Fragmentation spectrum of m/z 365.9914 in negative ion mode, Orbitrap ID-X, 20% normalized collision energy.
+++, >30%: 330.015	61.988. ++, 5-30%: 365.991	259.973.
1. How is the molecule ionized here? [M+Cl]-
2. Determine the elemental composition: C13H15BrFNO3
3. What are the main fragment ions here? 330.015 C13H14BrFNO3-, 259.973 C9H8BrFNO2-
4. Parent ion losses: ClH (hydrogen chloride) to 330.015
5. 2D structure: CC(O)(C(=O)NC1CC(O)C1)c1ccc(F)c(Br)c1
